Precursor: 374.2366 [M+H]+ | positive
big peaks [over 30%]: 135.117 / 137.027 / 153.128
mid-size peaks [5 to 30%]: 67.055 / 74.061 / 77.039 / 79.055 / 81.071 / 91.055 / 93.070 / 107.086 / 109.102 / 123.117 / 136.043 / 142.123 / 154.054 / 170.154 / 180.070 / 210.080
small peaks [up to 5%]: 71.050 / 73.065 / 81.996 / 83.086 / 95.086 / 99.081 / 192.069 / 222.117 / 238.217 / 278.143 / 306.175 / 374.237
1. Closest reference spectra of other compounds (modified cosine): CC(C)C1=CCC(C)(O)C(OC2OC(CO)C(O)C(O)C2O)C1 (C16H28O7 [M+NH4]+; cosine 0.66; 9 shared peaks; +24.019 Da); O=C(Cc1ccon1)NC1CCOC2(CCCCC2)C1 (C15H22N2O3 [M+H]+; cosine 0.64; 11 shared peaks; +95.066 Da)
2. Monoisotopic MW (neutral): 373.2287
3. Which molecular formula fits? C19H35NO4S
4. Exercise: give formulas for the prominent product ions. 153.128 C10H17O+, 137.027 C4H9O3S+, 135.117 C10H15+
5. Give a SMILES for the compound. CC(COC1CCCC1)CS(=O)(=O)NC1CCOC2(CCCCC2)C1
6. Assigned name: 3-(cyclopentyloxy)-2-methyl-N-{1-oxaspiro[5.5]undecan-4-yl}propane-1-sulfonamide
7. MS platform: Bruker timsTOF Pro 2
8. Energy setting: 20/40/60 eV combined
9. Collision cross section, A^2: 195.9
